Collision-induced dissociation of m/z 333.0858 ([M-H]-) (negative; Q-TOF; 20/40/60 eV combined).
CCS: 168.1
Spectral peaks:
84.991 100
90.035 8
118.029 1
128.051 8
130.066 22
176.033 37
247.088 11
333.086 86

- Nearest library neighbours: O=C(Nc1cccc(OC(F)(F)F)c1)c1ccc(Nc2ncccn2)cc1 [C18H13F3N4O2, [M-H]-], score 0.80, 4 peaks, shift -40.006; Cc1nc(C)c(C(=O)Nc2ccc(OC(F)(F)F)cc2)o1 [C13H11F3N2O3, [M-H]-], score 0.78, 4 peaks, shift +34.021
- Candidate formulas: C17H13F3N2O2 (+0.5 ppm), C10H20ClFN2O7 (-3.7 ppm), C9H20F2N4O3S2 (-4.2 ppm), C13H22Cl2F2O3 (+5.0 ppm); 92 CHNOPSFCl formulas within 10 ppm
- Composition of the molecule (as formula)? C17H13F3N2O2
- Predicted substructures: amide; benzene ring; indole; trifluoromethyl
- Inferred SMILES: c1cccc(NC(=O)Cc2c[nH]c3ccccc23)c1OC(F)(F)F
